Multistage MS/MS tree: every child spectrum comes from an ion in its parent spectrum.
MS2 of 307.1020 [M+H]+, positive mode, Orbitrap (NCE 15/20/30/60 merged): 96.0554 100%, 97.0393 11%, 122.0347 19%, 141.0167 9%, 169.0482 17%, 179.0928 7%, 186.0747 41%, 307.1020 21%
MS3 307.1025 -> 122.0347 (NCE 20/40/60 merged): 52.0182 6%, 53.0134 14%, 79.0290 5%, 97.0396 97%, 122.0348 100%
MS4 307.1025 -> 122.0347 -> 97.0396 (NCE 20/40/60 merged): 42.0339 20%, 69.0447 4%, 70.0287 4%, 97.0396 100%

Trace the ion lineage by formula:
C14H16FN4OS+ -(C9H12FNS)-> C5H4N3O+
1. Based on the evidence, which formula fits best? C14H15FN4OS
2. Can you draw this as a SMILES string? O=C(NCCCSc1ccc(F)cc1)Nc1ncccn1
